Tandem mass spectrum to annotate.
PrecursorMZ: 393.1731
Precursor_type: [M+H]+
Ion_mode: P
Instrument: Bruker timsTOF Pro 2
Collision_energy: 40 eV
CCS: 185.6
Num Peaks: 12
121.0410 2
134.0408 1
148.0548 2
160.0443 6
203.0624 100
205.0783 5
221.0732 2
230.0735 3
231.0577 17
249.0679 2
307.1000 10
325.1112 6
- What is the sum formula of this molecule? C22H21FN4O2
- Annotation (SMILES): Cc1cc(=O)c(C(=O)N(c2ccccn2)C2CCCC2)nn1-c1ccccc1F
